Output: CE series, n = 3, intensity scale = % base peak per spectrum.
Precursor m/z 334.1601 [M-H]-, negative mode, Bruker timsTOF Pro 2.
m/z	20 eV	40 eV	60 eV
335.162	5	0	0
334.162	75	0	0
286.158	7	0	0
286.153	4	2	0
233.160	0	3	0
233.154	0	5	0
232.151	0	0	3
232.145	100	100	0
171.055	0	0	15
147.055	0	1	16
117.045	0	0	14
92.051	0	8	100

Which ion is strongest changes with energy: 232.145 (C13H18N3O-) at the low end, 92.051 (C6H6N-) at the high end.
FRAGMENTS: 232.145 C13H18N3O-, 171.055 C10H7N2O-, 147.055 C8H7N2O-, 117.045 C7H5N2-, 92.051 C6H6N-
FORMULA: C17H25N3O2S
SMILES: CSC(C)C(=O)Nc1ccc(C(=O)NCCN2CCCC2)cc1
